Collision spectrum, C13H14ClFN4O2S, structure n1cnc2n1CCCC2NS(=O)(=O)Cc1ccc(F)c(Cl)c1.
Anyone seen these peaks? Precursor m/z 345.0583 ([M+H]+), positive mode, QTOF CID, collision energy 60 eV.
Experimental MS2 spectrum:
strong (>30%): 143.007
medium (5-30%): 107.030 108.037 116.991 122.072
weak (<5%): 68.050 83.029
CCS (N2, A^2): 169.2
